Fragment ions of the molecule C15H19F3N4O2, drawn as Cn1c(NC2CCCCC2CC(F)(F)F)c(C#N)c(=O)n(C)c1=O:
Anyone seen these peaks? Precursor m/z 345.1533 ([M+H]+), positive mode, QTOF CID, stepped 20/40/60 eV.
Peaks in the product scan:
82.030/9,
107.025/3,
124.051/3,
181.073/100,
345.154/65
